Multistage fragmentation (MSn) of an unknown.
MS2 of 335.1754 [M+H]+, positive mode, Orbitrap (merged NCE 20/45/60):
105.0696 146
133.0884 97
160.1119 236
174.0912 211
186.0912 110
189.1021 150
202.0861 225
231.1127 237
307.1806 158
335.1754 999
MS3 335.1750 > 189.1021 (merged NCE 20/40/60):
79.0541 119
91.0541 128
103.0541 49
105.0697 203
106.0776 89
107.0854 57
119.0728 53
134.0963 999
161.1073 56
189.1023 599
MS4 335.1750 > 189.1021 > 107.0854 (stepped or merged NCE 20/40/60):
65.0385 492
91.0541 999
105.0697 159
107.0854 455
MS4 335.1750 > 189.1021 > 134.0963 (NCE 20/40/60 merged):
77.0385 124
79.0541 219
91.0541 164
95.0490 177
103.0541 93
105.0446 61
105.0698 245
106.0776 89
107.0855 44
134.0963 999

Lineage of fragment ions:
C21H23N2O2+ -(C10H10O)-> C11H13N2O+ -(C3H2N2O)-> C8H11+
C21H23N2O2+ -(C10H10O)-> C11H13N2O+ -(C2HNO)-> C9H12N+
Which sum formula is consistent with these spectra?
C21H22N2O2
Predicted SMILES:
Cc1ccc(N2C(=O)CC(N3CCc4ccccc4C3)C2=O)cc1C
